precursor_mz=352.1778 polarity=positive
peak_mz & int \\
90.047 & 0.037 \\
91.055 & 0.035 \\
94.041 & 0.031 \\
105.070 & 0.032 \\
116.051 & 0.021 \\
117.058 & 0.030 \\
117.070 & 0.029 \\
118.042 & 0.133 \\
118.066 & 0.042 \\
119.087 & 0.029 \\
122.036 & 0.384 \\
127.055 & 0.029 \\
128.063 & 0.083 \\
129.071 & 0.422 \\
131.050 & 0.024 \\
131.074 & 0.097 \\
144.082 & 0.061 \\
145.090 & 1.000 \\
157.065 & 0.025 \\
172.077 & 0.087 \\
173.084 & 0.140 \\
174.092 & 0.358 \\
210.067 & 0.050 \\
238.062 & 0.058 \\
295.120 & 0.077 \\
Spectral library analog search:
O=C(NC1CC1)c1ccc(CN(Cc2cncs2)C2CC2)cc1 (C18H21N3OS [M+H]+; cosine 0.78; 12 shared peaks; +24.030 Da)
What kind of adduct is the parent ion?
[M+H]+
Which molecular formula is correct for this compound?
C19H21N5O2
Inferred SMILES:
Nc1ncncc1C(=O)N(Cc1ccc(C(=O)NC2CC2)cc1)C1CC1
Instrument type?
Bruker timsTOF Pro 2
CE:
40 eV
Collision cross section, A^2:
180.4
